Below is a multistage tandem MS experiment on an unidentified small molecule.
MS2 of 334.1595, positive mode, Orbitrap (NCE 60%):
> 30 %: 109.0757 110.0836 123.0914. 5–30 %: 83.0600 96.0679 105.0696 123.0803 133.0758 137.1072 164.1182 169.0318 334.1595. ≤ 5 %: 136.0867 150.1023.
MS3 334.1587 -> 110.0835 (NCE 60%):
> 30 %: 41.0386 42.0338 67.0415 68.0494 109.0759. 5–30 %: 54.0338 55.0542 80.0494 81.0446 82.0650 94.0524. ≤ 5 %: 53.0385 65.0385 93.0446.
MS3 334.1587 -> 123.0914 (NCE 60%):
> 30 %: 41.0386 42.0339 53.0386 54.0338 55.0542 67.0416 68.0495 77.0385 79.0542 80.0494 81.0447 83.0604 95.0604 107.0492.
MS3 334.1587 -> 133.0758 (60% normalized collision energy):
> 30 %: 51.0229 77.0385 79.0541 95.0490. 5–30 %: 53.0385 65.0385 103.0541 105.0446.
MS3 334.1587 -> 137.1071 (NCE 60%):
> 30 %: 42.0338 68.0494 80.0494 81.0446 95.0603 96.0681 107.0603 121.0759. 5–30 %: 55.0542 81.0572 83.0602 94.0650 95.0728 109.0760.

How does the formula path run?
C17H24N3O2S+ -(C11H14NO2S)-> C6H10N2+
C17H24N3O2S+ -(C10H13NO2S)-> C7H11N2+
C17H24N3O2S+ -(C9H15NO2S)-> C8H9N2+
C17H24N3O2S+ -(C9H11NO2S)-> C8H13N2+
1. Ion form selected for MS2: [M+H]+
2. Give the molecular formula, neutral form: C17H23N3O2S
3. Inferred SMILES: Cc1cc(S(=O)(=O)N2CCC(c3cncn3C)CC2)ccc1C
